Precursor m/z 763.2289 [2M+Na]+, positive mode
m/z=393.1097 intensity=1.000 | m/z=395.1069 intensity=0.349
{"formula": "C19H19ClN4O2", "rdbe": "12", "instrument": "Bruker timsTOF Pro 2", "collision_energy": "40 eV", "ccs": "274.7"}
